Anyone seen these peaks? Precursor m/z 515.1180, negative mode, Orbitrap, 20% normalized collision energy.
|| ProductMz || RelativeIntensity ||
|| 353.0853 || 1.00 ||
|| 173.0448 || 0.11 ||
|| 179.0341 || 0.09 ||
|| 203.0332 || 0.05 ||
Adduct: [M-H]-
Neutral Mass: 516.1268
Candidate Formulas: C29H28Cl2F2S (-0.8 ppm), C26H24F3N2O2PS (+0.9 ppm), C14H23ClF6N8O2S (-0.9 ppm), C24H31Cl2FN2OS2 (+2.7 ppm), C25H24O12 (-2.9 ppm); 284 CHNOPSFCl formulas within 5 ppm
Formula: C25H24O12
Neutral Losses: C9H6O3 (a caffeoyl unit) to 353.0853
Diagnostic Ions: 179.0341 = caffeate
Class: Organic oxygen compounds > Organooxygen compounds > Alcohols and polyols
Np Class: Shikimates and Phenylpropanoids; Phenylpropanoids (C6-C3)
Groups: carboxylic acid; ester; phenol; alcohol; benzene ring
Smiles: O=C(C=Cc1ccc(O)c(O)c1)OC1CC(O)(C(=O)O)CC(O)C1OC(=O)C=Cc1ccc(O)c(O)c1
Reported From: Ipomoea batatas, Cynara cardunculus, Coffea canephora, Coffea arabica and 35 more
